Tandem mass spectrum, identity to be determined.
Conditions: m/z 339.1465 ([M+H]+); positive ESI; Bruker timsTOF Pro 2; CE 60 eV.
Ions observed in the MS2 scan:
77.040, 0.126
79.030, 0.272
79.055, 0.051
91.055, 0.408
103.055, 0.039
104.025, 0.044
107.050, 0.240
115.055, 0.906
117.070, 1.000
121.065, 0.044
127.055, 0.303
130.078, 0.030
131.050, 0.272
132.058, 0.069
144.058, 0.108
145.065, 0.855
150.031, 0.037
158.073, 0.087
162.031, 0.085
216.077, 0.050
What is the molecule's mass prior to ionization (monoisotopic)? 338.1379
Interpreted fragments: 145.065 C10H9O+, 117.070 C9H9+, 115.055 C9H7+
From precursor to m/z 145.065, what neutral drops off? C8H10N4O2
Empirical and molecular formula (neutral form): C18H18N4O3
Identify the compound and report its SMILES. NC(=O)c1nccnc1C(=O)N1CCC2(CCc3ccccc3O2)C1
